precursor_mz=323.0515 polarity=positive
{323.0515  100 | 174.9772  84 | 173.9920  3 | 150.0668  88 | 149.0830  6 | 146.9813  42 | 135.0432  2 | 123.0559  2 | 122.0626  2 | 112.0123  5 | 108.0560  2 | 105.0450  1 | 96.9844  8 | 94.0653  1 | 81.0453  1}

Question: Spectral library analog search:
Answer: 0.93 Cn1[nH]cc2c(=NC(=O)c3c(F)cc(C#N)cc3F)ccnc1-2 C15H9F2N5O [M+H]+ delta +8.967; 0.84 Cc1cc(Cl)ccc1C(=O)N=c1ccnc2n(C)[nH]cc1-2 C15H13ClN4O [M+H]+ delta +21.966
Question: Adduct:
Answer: [M+H]+
Question: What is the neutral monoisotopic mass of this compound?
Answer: 322.0433
Question: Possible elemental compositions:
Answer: C9H6F4N6O3 (+1.5 ppm), C14H9ClF2N4O (+2.9 ppm), C9H14F3O7P (+4.0 ppm), C8H16FO10P (-7.1 ppm); 98 CHNOPSFCl formulas within 10 ppm
Question: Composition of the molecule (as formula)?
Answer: C14H9ClF2N4O
Question: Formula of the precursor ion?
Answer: C14H10ClF2N4O+
Question: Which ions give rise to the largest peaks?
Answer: 174.9772 C7H2ClF2O+, 146.9813 C6H2ClF2+, 112.0123 C6H2F2+
Question: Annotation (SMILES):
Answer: O=C(N=c1ccnc2n(C)[nH]cc1-2)c1cc(F)c(Cl)cc1F
Question: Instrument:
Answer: Bruker timsTOF Pro 2
Question: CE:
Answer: 20/40/60 eV combined
Question: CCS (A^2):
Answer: 168.2
